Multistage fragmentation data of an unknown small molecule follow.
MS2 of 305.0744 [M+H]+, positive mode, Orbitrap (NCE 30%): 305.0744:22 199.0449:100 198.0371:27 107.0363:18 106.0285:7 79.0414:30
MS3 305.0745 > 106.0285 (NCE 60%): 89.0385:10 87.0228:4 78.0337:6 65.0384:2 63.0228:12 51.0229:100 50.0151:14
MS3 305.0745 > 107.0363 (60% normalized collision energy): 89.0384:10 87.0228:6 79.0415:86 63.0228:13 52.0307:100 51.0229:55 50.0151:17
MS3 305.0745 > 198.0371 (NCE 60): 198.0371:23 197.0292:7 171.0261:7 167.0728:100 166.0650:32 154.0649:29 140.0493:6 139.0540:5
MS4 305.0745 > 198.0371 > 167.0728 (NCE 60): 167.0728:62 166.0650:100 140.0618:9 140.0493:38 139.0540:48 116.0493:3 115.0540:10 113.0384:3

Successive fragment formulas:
C18H13N2OS+ -(C12H9NS)-> C6H4NO+
C18H13N2OS+ -(C12H8NS)-> C6H5NO+
C18H13N2OS+ -(C6H5NO)-> C12H8NS+
What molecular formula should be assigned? C18H12N2OS. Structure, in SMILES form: n1ccc(C(=O)N2c3ccccc3Sc3ccccc32)cc1.
